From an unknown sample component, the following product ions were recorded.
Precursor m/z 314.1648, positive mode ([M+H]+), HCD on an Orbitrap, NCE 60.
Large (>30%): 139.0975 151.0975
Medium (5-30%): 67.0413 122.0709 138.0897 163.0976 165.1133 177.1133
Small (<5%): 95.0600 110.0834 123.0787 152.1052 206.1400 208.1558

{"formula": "C13H23N5O2S", "smiles": "CCCS(=O)(=O)N1CCN(c2cc(N(C)C)cnn2)CC1"}
